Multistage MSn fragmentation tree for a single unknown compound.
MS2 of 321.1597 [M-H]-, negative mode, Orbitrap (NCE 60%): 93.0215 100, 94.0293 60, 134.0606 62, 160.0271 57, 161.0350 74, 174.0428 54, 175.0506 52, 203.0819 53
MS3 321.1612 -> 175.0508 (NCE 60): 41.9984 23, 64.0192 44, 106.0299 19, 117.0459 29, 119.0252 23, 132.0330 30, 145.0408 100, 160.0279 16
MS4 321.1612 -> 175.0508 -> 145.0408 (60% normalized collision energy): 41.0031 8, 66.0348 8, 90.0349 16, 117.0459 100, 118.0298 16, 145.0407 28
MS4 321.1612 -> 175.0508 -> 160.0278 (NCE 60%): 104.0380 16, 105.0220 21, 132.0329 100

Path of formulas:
C20H21N2O2- -(C11H14)-> C9H7N2O2- -(CH2O)-> C8H5N2O-
C20H21N2O2- -(C11H14)-> C9H7N2O2- -(CH3)-> C8H4N2O2-
Which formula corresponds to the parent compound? C20H22N2O2
Give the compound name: N-cyclopropyl-5-hydroxy-N-[3-(2-methylphenyl)cyclobutyl]pyridine-3-carboxamide
Candidate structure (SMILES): Cc1ccccc1C1CC(N(C(=O)c2cncc(O)c2)C2CC2)C1
